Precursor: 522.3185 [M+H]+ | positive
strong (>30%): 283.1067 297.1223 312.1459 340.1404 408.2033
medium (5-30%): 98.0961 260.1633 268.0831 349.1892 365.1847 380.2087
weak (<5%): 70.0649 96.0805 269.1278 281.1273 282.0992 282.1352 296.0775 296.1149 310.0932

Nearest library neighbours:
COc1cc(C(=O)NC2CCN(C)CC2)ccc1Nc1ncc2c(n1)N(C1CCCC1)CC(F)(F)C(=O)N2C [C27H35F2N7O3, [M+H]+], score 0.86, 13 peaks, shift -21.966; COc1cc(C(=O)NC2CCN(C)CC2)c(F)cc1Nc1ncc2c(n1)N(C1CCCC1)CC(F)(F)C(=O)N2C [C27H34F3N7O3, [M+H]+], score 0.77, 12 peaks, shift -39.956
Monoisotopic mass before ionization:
521.3114
What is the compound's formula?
C28H39N7O3
What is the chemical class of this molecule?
Organoheterocyclic compounds > Pteridines and derivatives
Report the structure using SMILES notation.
CCC1C(=O)N(C)c2cnc(Nc3ccc(C(=O)NC4CCN(C)CC4)cc3OC)nc2N1C1CCCC1
Instrument:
Orbitrap ID-X
Collision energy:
60% (normalized)
